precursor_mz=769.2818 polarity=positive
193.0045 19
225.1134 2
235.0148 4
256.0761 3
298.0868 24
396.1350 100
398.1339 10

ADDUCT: [2M+Na]+
FORMULA: C19H23N3O3S
SMILES: C(=O)(CSCC(=O)N1CCCC1c1ccccc1C)Nc1cc(C)on1
INSTRUMENT: Bruker timsTOF Pro 2
COLLISION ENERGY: 60 eV
CCS: 283.7
